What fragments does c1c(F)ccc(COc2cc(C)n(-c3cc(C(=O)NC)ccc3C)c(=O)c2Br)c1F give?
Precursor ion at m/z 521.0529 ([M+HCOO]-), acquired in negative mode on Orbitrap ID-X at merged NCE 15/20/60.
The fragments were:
large [30-100%]: 44.998 78.918 455.040 475.046 | medium [5-30%]: 332.987 348.010 349.018 521.051 | small [0-5%]: 209.072 474.972
